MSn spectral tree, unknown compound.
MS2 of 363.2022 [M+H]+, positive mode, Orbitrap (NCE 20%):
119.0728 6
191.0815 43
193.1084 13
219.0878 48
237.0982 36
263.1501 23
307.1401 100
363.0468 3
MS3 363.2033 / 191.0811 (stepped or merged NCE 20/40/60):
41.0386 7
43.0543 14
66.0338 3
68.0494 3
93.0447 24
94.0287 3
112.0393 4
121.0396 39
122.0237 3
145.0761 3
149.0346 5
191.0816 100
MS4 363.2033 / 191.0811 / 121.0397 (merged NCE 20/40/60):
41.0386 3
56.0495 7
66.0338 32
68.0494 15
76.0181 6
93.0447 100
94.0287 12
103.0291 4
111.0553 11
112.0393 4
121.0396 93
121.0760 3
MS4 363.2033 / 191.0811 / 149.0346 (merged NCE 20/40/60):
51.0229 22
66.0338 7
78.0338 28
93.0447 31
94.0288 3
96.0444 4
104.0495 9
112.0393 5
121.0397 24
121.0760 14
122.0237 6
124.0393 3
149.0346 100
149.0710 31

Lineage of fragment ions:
C18H27N4O4+, minus C8H16N2O2 gives C10H11N2O2+, minus C4H6O gives C6H5N2O+
C18H27N4O4+, minus C8H16N2O2 gives C10H11N2O2+, minus C3H6 gives C7H5N2O2+
1. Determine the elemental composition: C18H26N4O4
2. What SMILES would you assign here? CC(C)C(=O)Nc1ncccc1C(=O)NC1CN(C(=O)OC(C)(C)C)C1
3. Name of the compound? tert-butyl 3-[2-(2-methylpropanamido)pyridine-3-amido]azetidine-1-carboxylate
